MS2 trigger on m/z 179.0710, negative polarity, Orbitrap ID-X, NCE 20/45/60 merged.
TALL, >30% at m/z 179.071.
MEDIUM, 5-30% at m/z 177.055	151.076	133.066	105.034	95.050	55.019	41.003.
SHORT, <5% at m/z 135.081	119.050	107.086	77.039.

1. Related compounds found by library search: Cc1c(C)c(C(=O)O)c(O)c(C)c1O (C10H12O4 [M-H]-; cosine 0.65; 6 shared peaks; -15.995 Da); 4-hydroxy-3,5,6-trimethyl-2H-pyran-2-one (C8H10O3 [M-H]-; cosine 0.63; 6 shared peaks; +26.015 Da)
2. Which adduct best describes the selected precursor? [M-H]-
3. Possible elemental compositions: C8H14F2S (-0.8 ppm), C10H12O3 (-2.0 ppm), C5H13ClN4O (+2.7 ppm)
4. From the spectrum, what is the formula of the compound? C10H12O3
5. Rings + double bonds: 5
6. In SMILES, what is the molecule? CCc1cc(O)c(C)c(O)c1C=O
7. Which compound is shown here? 6-ethyl-2,4-dihydroxy-3-methylbenzaldehyde
